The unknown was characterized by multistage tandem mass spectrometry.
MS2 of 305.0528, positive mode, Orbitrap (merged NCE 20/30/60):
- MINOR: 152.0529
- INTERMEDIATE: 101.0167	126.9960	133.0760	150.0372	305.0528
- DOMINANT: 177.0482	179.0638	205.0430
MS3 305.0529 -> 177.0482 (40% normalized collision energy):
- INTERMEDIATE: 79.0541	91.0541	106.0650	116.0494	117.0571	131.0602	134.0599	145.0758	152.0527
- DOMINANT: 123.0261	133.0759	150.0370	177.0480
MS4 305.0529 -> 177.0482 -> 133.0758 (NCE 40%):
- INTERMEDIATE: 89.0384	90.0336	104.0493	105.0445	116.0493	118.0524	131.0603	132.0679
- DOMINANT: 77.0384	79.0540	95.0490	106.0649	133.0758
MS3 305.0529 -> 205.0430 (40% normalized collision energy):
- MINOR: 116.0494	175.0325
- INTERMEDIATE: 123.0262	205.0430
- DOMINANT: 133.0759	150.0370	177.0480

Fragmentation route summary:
C13H13N4OS2+ -(C4H4N2OS)-> C9H9N2S+ -(CS)-> C8H9N2+
C13H13N4OS2+ -(C3H4N2S)-> C10H9N2OS+
What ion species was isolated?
[M+H]+
Deduce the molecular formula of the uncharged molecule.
C13H12N4OS2
Structural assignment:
Cc1cc(C)c2c(N)c(C(=O)Nc3nccs3)sc2n1
